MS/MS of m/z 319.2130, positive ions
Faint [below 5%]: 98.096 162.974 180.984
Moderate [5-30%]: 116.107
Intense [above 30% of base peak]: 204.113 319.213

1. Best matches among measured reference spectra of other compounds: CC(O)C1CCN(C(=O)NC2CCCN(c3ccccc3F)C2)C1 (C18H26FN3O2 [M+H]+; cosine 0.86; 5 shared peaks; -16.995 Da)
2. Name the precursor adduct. [M+H]+
3. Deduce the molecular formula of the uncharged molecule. C17H26N4O2
4. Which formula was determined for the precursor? C17H27N4O2+
5. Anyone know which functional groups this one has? alcohol, urea, pyridine, piperidine, pyrrolidine
6. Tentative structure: C1CCCN(c2ccc(NC(=O)N3CCC(O)(CC)C3)cn2)C1
7. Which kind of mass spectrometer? Orbitrap ID-X
8. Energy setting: NCE 20%
